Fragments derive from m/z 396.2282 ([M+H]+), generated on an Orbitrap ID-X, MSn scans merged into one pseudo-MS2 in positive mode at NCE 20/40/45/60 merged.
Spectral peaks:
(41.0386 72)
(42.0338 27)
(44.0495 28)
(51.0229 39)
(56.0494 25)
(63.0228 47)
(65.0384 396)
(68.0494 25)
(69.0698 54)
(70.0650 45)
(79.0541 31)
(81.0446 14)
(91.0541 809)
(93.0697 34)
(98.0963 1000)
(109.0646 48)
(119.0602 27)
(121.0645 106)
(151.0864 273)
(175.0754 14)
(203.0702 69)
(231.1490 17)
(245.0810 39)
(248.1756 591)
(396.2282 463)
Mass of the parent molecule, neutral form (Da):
395.2209
What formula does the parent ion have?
C23H30N3O3+
Top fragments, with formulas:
248.1756 C14H22N3O+, 98.0963 C6H12N+, 91.0541 C7H7+
Which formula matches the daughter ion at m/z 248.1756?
C14H22N3O+
If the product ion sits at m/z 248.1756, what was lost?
C9H8O2
Indicative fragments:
91.0541 = benzyl/tropylium
Which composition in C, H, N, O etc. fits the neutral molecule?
C23H29N3O3
In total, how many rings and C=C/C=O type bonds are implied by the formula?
11
Groups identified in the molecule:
amide, methoxy, benzene ring, piperidine
Assigned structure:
COc1ccccc1CC(=O)N1CCC(Cn2nc3c(cc2=O)CCCC3)CC1
